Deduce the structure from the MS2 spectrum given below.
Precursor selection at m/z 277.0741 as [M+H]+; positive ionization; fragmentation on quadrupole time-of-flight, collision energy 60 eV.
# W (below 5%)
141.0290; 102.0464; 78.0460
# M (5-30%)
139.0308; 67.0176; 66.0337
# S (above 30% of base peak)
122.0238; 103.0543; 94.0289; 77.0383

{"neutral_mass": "276.0666", "precursor_ion": "C14H14ClN2O2+", "formula": "C14H13ClN2O2", "groups": "amide, benzene ring, pyridine, aryl chloride", "smiles": "O=C(NCCc1ccc(Cl)cc1)c1cccnc1O"}
